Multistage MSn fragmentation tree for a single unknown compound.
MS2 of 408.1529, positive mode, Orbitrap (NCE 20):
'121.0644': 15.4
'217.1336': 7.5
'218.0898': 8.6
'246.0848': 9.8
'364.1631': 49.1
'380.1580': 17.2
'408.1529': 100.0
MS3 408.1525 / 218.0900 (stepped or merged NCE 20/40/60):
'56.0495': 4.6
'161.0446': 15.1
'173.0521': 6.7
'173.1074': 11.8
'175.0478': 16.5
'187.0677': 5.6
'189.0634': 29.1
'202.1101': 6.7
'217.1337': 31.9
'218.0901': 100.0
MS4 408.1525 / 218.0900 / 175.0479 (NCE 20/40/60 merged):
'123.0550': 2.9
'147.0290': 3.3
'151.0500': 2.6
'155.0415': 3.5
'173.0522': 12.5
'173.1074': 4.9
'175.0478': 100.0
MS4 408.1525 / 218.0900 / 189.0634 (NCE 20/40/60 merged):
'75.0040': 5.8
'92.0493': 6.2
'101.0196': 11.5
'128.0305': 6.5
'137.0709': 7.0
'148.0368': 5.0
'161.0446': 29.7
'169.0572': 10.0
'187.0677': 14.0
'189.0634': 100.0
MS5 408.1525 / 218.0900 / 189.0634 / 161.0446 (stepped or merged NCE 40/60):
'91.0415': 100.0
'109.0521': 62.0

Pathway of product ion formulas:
C20H21F3N3O3+, minus C11H10O3 gives C9H11F3N3+, minus C2H5N gives C7H6F3N2+
C20H21F3N3O3+, minus C11H10O3 gives C9H11F3N3+, minus CH3N gives C8H8F3N2+, minus CH2N gives C7H6F3N+
ADDUCT	[M+H]+
FORMULA	C20H20F3N3O3
SMILES	COc1ccc(CCC(=O)N2CCN(c3ccnc(C(F)(F)F)c3)C(=O)C2)cc1
